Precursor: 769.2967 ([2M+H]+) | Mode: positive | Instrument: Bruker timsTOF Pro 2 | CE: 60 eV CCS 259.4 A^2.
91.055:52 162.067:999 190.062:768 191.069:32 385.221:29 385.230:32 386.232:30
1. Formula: C19H20N4O5
2. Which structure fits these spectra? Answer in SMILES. Cc1[nH]c2ccnn2c(=O)c1CC(=O)Nc1ccc(OCCCC(=O)O)cc1
